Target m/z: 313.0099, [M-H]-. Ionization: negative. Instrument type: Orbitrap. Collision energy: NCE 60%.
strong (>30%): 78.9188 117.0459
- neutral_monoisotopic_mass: 314.0167
- Which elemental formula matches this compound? C14H11BrN4
- Record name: 4-(4-bromophenyl)-1-phenyl-1H-1,2,3-triazol-5-amine
- Assigned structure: Nc1c(-c2ccc(Br)cc2)nnn1-c1ccccc1
